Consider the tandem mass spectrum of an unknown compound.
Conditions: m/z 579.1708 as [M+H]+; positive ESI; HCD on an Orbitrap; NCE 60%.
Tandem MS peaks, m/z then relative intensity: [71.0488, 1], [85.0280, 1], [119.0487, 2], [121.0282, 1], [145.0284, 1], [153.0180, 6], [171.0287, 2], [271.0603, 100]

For [M+H]+ the neutral molecule weighs 579.1708 - 1.0073 = 578.1635.
The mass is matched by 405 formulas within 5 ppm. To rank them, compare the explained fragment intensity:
C27H30O14 -0.1 ppm, 100%
C23H26F4N4O9 -0.1 ppm, 100%
C21H23FN10O9 +0.3 ppm, 100%
C25H32F2O11S +0.3 ppm, 100%
C27H21F3N8O4 -0.5 ppm, 100%
Tie-break: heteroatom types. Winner C27H30O14 (-0.1 ppm, RDBE 13); runner-up C23H26F4N4O9 needs more element kinds.
Can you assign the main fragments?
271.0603 C15H11O5+, loss of C12H20O9
153.0180 C7H5O4+, loss of C20H26O10; flavonoid A-ring RDA ion (1,3A+)
Q: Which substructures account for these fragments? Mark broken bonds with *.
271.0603 *Oc1cc(O)c2c(=O)cc(-c3ccc(O)cc3)oc2c1
NP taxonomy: Shikimates and Phenylpropanoids / Flavonoids
Reported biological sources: Vicia faba, Citrus maxima and 17 more
Annotated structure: Rhoifolin (C27H30O14), O(C1OC(C)C(O)C(O)C1O)C1C(Oc2cc(O)c3c(=O)cc(-c4ccc(O)cc4)oc3c2)OC(CO)C(O)C1O
